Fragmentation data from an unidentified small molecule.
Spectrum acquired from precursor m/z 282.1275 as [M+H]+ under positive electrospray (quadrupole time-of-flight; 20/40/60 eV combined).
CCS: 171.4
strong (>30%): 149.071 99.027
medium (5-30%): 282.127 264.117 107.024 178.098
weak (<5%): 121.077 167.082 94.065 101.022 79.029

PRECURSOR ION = C13H20N3O2S+
FORMULA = C13H19N3O2S
RDBE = 6
GROUPS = amide; alcohol; thioether; imidazole
NAME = N-[(3-hydroxythiolan-3-yl)methyl]-5H,6H,7H,8H-imidazo[1,2-a]pyridine-2-carboxamide
SMILES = c1(C(=O)NCC2(O)CCSC2)cn2c(n1)CCCC2
